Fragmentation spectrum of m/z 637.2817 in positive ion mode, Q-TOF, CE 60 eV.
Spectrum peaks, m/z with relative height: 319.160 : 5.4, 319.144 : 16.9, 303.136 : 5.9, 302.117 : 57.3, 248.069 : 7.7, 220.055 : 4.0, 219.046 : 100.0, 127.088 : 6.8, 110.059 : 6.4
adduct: [2M+H]+
formula: C17H19FN2O3
smiles: NC1CCCN(C(=O)c2ccc(COc3ccc(F)cc3)o2)C1
